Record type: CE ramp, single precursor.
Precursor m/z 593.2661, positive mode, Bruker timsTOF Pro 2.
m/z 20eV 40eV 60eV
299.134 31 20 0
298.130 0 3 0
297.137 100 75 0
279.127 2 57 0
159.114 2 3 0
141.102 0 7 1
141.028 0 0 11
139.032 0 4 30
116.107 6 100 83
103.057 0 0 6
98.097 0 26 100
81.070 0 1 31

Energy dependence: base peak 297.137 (C15H22ClN2O2+) at low CE -> 98.097 (C6H12N+) at high CE.
1. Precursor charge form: [2M+H]+
2. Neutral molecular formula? C15H21ClN2O2
3. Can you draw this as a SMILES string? c1ccc(C(C)NC(=O)NCC2CCCC2O)c(Cl)c1
4. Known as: 1-[(1R)-1-(2-chlorophenyl)ethyl]-3-{[(1R,2S)-2-hydroxycyclopentyl]methyl}urea
